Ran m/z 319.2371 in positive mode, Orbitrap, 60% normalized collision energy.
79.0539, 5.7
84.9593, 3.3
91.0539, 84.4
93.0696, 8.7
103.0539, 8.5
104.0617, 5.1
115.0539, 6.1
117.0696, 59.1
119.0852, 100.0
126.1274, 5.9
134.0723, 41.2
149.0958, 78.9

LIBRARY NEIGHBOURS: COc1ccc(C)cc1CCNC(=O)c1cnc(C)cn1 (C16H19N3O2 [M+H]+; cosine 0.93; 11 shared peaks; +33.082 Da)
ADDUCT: [M+H]+
NEUTRAL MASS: 318.2307
CANDIDATE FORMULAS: C14H31ClN6 (-0.2 ppm), C12H27FN8O (+2.0 ppm), C19H30N2O2 (-2.8 ppm), C12H30N8S (-5.0 ppm); 5 CHNOPSFCl formulas within 5 ppm
FORMULA: C19H30N2O2
PRECURSOR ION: C19H31N2O2+
FRAGMENTS: 149.0958 C10H13O+, 119.0852 C9H11+, 91.0539 C7H7+
RDBE: 6
SMILES: COc1ccc(C)cc1C(C)NC(=O)C(N)CC1CCCCC1
